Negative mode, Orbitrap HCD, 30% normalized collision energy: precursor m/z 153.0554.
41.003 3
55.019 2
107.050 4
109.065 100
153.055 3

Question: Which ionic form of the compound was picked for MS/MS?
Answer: [M-H]-
Question: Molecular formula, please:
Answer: C8H10O3
Question: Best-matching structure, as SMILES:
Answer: Cc1oc(=O)c(C)c(O)c1C
